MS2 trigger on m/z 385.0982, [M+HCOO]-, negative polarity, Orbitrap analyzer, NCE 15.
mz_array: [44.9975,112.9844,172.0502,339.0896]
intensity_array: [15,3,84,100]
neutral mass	340.0994
formula	C17H16N4O2S
smiles	Cc1csc(C(=O)NCCn2ccn3nc(-c4ccco4)cc23)c1
